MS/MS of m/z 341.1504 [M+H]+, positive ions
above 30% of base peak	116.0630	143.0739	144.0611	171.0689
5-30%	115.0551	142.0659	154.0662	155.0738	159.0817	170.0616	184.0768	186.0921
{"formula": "C19H20N2O4", "fragments": "186.0921 C12H12NO+, 171.0689 C11H9NO+, 155.0738 C11H9N+, 143.0739 C10H9N+, 142.0659 C10H8N+", "smiles": "COc1ccc(-c2cncc(C(=O)N3CCC(C)(C(=O)O)C3)c2)cc1", "instrument": "Bruker timsTOF Pro 2", "collision_energy": "60 eV", "ccs": "188.0"}
